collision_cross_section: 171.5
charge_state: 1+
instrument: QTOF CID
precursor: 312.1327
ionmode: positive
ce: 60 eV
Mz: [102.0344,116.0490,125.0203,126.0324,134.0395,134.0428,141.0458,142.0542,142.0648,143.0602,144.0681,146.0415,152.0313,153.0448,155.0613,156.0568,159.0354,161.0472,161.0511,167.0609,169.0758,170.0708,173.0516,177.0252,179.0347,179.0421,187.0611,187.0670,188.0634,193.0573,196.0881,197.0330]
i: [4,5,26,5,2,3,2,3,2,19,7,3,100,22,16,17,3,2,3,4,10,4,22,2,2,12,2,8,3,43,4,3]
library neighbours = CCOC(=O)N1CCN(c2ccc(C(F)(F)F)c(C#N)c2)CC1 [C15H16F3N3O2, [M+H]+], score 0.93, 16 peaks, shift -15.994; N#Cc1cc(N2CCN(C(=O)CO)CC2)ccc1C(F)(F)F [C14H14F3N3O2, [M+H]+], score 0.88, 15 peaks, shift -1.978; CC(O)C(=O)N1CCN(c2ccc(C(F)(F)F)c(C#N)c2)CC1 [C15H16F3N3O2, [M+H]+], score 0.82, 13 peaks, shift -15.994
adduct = [M+H]+
neutral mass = 311.1245
formula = C15H16F3N3O
fragments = 193.0573 C10H7F2N2+; 187.0670 C11H8FN2+; 169.0758 C11H9N2+; 144.0681 C9H8N2+; 143.0602 C9H7N2+
smiles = CCC(=O)N1CCN(c2ccc(C#N)cc2C(F)(F)F)CC1
